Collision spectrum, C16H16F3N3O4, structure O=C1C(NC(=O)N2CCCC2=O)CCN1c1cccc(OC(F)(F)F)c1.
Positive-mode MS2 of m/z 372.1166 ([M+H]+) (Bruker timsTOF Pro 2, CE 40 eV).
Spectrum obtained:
86.061:69 112.040:3 130.066:3 155.082:2 158.061:10 188.033:5 190.048:100 201.067:3 216.064:15 244.059:43 259.069:17 261.085:6 287.064:24
Ion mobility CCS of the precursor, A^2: 183.9
